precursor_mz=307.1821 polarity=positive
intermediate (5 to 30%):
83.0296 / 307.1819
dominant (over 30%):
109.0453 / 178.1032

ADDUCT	[M+H]+
FORMULA	C17H23FN2O2
FRAGMENTS	178.1032 C11H13FN+; 109.0453 C7H6F+
RDBE	7
SMILES	O=C(NCC1CCCO1)C1CCCN1Cc1ccc(F)cc1
INSTRUMENT	Bruker timsTOF Pro 2
COLLISION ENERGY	20/40/60 eV combined
CCS	174.7
